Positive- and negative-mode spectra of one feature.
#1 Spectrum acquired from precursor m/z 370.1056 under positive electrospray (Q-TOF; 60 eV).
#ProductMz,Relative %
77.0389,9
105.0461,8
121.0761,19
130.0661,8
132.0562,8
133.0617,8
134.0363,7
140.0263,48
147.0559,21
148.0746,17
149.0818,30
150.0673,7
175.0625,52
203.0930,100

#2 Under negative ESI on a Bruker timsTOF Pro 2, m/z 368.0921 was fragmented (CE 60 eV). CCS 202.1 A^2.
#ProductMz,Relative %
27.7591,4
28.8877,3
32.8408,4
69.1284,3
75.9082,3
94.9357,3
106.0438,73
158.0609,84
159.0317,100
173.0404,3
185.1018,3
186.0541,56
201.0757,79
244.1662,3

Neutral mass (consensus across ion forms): 369.0983 from 370.1056 as [M+H]+; 369.0994 from 368.0921 as [M-H]-
{"formula": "C18H16ClN5O2", "fragments": "from the [M-H]- precursor, 159.0317 C7H3N4O-; 158.0609 C10H8NO-", "smiles": "Cc1n[nH]c2ncc(NC(=O)C3CC(=O)N(c4ccccc4Cl)C3)cc12"}
